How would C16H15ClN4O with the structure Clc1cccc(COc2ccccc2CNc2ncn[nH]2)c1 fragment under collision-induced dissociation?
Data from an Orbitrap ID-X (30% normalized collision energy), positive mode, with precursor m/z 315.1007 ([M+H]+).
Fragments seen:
m/z;Int.;assignment
125.0149;100;C7H6Cl+
209.0587;27;
231.0572;20;C14H12ClO+
85.0505;8;C2H5N4+
97.0505;8;C3H5N4+
107.0488;6;C7H7O+
195.0803;3;C14H11O+
196.0880;3;
190.0846;2;C9H10N4O+
